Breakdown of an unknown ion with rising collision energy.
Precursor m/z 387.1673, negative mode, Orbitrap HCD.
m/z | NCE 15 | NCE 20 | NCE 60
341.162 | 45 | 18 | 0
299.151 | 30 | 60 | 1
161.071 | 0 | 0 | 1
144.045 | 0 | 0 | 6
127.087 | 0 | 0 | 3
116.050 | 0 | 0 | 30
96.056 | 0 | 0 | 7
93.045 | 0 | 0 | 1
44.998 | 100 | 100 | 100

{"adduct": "[M+HCOO]-", "fragments": "341.162 C18H21N4O3-, 299.151 C16H19N4O2-, 116.050 C8H6N-", "formula": "C18H22N4O3", "smiles": "COCCn1cc(CNC(=O)C2Cc3ccccc3N2C(C)=O)cn1"}
